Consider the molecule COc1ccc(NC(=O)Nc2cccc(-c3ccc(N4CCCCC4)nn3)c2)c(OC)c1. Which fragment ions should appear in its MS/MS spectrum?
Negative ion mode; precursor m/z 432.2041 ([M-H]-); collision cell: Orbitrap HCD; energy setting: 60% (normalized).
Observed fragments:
253.146 [433] [C15H17N4-]; 137.048 [315]; 122.024 [999]
